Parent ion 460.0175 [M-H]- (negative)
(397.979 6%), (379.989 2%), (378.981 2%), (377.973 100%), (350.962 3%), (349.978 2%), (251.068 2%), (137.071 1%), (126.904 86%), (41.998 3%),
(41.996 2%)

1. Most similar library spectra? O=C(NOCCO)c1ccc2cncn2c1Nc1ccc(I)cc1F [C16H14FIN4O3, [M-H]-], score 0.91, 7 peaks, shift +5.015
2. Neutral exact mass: 461.0248
3. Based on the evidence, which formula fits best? C16H17FIN3O4
4. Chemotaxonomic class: Organoheterocyclic compounds > Pyridines and derivatives > Pyridinecarboxylic acids and derivatives
5. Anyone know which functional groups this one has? amide, alcohol, aniline nitrogen, benzene ring, pyridine, aryl fluoride
6. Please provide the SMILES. Cc1cc(C(=O)NOCCO)c(Nc2ccc(I)cc2F)n(C)c1=O
7. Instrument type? Orbitrap ID-X
8. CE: NCE 30%
